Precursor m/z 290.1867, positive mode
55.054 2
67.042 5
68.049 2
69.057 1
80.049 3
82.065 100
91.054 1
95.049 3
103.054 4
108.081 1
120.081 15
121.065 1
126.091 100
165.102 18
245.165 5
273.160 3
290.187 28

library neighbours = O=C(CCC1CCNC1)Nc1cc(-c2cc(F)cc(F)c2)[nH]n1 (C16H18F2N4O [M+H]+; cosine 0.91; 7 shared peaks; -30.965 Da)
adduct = [M+H]+
formula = C16H23N3O2
neutral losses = CH3NO (formamide (or NH3 + CO)) to 245.165
smiles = NC(=O)C(Cc1ccccc1)NC(=O)CCC1CCNC1
instrument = Orbitrap ID-X, MSn scans merged into one pseudo-MS2
collision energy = stepped or merged NCE 20/30/40/60
